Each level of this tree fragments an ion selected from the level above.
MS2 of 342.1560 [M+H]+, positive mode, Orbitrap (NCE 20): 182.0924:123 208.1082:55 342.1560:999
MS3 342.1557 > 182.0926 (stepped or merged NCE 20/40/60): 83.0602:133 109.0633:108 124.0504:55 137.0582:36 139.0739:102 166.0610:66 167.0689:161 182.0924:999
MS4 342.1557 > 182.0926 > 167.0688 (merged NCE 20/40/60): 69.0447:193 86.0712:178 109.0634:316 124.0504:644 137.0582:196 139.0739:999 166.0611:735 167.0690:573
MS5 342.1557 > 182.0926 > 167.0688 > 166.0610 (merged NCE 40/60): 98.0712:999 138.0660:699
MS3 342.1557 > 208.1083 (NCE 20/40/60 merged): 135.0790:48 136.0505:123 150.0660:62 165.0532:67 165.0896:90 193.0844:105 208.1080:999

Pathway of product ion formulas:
C17H20N5O3+ -(C9H8N2O)-> C8H12N3O2+ -(CH3)-> C7H9N3O2+ -(H)-> C7H8N3O2+
C17H20N5O3+ -(C7H6N2O)-> C10H14N3O2+
Empirical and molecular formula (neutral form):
C17H19N5O3
Proposed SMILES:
N1(c2nc(OC)cc(OC)n2)CCN(c2nc3ccccc3o2)CC1
